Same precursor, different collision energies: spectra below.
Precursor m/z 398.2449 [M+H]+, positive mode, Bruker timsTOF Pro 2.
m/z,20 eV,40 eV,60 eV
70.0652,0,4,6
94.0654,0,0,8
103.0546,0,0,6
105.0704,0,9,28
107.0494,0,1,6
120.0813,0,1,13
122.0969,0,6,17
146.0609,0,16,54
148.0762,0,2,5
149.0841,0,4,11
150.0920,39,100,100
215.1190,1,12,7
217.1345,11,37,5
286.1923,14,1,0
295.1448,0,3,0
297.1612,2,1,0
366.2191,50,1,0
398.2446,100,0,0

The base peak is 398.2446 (C23H32N3O3+) when the collision energy is low and 150.0920 (C9H12NO+) when it is high.
FORMULA	C23H31N3O3
NAME	2-[5-(methoxymethyl)furan-2-yl]-N-({3-[(pyrrolidin-1-yl)methyl]phenyl}methyl)pyrrolidine-1-carboxamide
SMILES	COCc1ccc(C2CCCN2C(=O)NCc2cccc(CN3CCCC3)c2)o1
